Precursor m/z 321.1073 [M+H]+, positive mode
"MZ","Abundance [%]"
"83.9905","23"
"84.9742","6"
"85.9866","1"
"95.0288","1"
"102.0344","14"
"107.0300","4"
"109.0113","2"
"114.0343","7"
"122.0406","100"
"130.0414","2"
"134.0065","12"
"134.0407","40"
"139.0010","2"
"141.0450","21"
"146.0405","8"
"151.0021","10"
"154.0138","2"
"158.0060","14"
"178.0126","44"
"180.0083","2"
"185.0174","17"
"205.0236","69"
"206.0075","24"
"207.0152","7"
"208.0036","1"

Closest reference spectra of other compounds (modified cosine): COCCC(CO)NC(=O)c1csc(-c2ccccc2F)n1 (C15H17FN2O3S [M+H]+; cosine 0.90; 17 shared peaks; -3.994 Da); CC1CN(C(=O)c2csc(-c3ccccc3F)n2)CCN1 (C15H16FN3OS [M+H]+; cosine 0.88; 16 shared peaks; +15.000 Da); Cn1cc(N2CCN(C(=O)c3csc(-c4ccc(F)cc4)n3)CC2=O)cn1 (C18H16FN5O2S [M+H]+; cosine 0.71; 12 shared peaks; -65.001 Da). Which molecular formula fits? C16H17FN2O2S. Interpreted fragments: 206.0075 C10H5FNOS+; 205.0236 C10H6FN2S+; 178.0126 C9H5FNS+. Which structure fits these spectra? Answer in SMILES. c1(-c2ccccc2F)nc(C(=O)N2CCOCC2(C)C)cs1. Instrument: Bruker timsTOF Pro 2. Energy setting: 60 eV. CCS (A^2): 172.2.
